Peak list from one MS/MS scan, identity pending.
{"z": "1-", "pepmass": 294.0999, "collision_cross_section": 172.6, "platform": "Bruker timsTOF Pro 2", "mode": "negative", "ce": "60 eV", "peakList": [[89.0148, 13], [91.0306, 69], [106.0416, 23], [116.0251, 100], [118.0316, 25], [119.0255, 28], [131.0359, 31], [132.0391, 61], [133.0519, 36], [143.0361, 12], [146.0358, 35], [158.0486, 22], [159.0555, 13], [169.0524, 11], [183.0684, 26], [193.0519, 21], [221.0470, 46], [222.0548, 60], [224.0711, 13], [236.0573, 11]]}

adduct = [M-H]-
fragments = 221.0470 C12H5N4O-, 193.0519 C11H5N4-, 133.0519 C6H5N4-, 131.0359 C6H3N4-, 119.0255 C6H3N2O-, 118.0316 C7H4NO-, 116.0251 C6H2N3-, 91.0306 C5H3N2-
formula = C15H13N5O2
smiles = c1nc(Nc2ccc3c(c2)NC(=O)C(C)O3)c2cc[nH]c2n1
name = 2-methyl-6-({7H-pyrrolo[2,3-d]pyrimidin-4-yl}amino)-3,4-dihydro-2H-1,4-benzoxazin-3-one
